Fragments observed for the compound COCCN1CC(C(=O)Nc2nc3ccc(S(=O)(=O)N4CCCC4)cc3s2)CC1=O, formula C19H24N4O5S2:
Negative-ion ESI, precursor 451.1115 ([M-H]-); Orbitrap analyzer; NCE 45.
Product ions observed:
-----
451.112 = 66
349.073 = 41
320.071 = 66
317.083 = 457
282.037 = 999
211.971 = 51
179.999 = 66
178.992 = 47
164.004 = 28
150.997 = 20
148.010 = 113
-----
